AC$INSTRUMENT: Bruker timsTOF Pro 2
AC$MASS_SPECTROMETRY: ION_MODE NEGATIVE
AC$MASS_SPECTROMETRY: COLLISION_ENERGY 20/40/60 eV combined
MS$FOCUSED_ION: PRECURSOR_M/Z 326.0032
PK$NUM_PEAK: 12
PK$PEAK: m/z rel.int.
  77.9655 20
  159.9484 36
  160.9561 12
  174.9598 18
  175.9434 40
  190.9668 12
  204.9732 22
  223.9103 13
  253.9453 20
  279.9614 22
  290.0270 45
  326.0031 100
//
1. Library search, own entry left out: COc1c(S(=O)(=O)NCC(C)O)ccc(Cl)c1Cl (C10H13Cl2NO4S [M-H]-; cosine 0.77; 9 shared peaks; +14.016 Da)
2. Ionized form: [M-H]-
3. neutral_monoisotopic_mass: 327.0099
4. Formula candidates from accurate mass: C11H10F4NO2PS (-0.4 ppm), C11H15Cl2NO4S (+1.8 ppm), C9H11ClFN3O5S (+3.9 ppm); 94 CHNOPSFCl formulas within 10 ppm
5. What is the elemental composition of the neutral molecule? C11H15Cl2NO4S
6. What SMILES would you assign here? CCC(CO)NS(=O)(=O)c1ccc(Cl)c(Cl)c1OC
7. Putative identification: 3,4-dichloro-N-(1-hydroxybutan-2-yl)-2-methoxybenzene-1-sulfonamide
